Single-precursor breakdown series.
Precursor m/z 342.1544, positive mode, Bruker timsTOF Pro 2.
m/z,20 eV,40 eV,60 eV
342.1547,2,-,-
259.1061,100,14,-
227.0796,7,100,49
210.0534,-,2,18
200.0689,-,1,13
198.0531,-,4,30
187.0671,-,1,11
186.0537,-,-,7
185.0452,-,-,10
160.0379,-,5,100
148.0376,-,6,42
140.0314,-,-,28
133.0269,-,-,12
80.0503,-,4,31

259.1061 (C12H14F3N2O+) is most intense at low collision energy but is overtaken by 160.0379 (C7H5F3N+) at high collision energy.
1. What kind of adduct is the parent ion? [M+H]+
2. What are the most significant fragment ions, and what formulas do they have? 259.1061 C12H14F3N2O+, 227.0796 C11H10F3N2+, 210.0534 C11H7F3N+, 200.0689 C10H9F3N+, 198.0531 C10H7F3N+, 160.0379 C7H5F3N+, 148.0376 C6H5F3N+
3. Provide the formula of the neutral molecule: C15H18F3N5O
4. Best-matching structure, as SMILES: C1C(OC)CC(c2nncn2C)N1Cc1ccc(C(F)(F)F)cn1
